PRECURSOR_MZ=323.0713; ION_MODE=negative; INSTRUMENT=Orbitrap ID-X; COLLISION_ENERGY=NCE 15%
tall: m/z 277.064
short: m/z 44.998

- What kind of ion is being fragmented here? [M+HCOO]-
- Formulas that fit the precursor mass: C7H13F3N2O6 (+1.9 ppm), C13H14N2O3S (+2.1 ppm), C11H16F2N2S2 (+2.9 ppm), C11H16FO5P (+4.2 ppm); 22 CHNOPSFCl formulas within 5 ppm
- Predicted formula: C13H14N2O3S
- Major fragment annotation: 277.064 C13H13N2O3S-
- 2D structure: CC1(O)CN(C(=O)c2ccc3c(c2)NC(=O)CS3)C1
